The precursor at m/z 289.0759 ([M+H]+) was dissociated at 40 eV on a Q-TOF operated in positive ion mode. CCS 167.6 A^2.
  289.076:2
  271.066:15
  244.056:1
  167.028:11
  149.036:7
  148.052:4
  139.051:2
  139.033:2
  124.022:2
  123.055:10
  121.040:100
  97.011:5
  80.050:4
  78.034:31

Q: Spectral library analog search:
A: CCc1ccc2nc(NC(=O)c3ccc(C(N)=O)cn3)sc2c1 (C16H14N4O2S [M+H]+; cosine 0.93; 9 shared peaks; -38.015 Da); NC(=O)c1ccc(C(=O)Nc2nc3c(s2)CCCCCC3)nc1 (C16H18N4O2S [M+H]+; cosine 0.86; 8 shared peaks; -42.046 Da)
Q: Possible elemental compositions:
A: C13H12N4O2S (+1.8 ppm), C10H10F6N2O (-3.8 ppm), C9H20O6S2 (-5.2 ppm), C7H14F2N4O4S (-6.1 ppm), C12H16O6S (+6.5 ppm); 48 CHNOPSFCl formulas within 10 ppm
Q: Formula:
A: C13H12N4O2S
Q: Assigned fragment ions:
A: 271.066 C13H11N4OS+; 167.028 C7H7N2OS+; 123.055 C6H7N2O+; 121.040 C6H5N2O+; 78.034 C5H4N+
Q: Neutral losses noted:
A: H2O (water) to 271.066
Q: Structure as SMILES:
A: n1cc(C(N)=O)ccc1C(=O)Nc1nc2c(s1)CCC2
Q: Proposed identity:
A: N2-{4H,5H,6H-cyclopenta[d][1,3]thiazol-2-yl}pyridine-2,5-dicarboxamide
